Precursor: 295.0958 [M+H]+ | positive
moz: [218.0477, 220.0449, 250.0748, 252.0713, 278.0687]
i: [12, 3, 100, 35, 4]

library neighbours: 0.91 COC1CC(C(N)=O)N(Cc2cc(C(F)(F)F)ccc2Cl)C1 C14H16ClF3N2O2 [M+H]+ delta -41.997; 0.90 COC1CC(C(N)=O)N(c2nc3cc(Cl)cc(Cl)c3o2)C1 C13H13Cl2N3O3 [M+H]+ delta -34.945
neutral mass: 294.0884
formula: C13H15ClN4O2
smiles: COC1CC(C(N)=O)N(c2ncc(Cl)c(C)c2C#N)C1
instrument: Bruker timsTOF Pro 2
collision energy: 20 eV
ccs: 162.8
